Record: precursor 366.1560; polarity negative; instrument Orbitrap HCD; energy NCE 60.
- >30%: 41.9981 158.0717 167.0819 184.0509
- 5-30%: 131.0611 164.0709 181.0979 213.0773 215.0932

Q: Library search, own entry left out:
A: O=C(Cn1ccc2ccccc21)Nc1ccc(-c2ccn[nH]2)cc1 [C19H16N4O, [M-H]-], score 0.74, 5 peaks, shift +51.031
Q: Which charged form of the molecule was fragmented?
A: [M-H]-
Q: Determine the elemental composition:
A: C19H21N5O3
Q: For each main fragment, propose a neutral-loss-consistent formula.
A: 213.0773 C11H9N4O-, 184.0509 C10H6N3O-, 181.0979 C9H13N2O2-, 167.0819 C8H11N2O2-, 164.0709 C9H10NO2-, 158.0717 C9H8N3-, 131.0611 C8H7N2-, 41.9981 CNO-
Q: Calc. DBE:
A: 12
Q: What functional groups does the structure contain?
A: amide, imide, urea, benzene ring, pyrazole
Q: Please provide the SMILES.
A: O=C(CN1C(=O)NC2(CCCCC2)C1=O)Nc1cccc(-c2cn[nH]c2)c1
